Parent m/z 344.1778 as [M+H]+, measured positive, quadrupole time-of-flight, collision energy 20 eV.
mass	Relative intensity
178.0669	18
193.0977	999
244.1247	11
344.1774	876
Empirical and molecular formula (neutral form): C19H22FN3O2
Key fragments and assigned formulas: 193.0977 C10H13N2O2+
Which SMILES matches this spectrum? Cn1ccnc1C1OCCCC1C(=O)N1CCc2c(F)cccc2C1
